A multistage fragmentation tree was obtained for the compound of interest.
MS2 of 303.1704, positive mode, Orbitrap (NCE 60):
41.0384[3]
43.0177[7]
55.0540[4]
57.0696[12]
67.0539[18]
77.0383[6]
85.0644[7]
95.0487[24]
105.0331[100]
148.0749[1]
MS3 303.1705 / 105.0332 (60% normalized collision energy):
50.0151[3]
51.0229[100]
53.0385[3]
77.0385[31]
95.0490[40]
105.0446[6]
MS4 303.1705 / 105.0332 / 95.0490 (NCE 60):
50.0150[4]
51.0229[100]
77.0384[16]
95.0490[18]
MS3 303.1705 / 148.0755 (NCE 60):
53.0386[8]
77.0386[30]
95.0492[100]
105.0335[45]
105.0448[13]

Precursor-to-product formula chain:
C17H23N2O3+, minus C10H18N2O2 gives C7H5O+
C17H23N2O3+, minus C8H13NO2 gives C9H10NO+
Identify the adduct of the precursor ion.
[M+H]+
What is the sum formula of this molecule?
C17H22N2O3
What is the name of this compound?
1-benzoyl-4-(oxane-4-carbonyl)piperazine
Structural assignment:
O=C(c1ccccc1)N1CCN(C(=O)C2CCOCC2)CC1
